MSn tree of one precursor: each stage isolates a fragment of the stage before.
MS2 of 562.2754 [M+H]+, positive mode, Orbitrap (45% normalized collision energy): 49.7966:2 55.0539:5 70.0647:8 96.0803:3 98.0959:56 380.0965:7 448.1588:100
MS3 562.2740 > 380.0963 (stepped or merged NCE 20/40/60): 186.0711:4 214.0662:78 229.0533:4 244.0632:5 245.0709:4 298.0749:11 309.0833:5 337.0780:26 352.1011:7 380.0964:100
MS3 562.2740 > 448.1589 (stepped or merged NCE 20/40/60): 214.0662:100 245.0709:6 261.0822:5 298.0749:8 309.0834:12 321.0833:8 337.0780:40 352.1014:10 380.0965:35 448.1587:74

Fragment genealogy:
C27H35F3N7O3+ -(C11H22N2)-> C16H13F3N5O3+
C27H35F3N7O3+ -(C6H14N2)-> C21H21F3N5O3+
1. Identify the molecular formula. C27H34F3N7O3
2. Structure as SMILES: COc1cc(C(=O)NC2CCN(C)CC2)c(F)cc1Nc1ncc2c(n1)N(C1CCCC1)CC(F)(F)C(=O)N2C
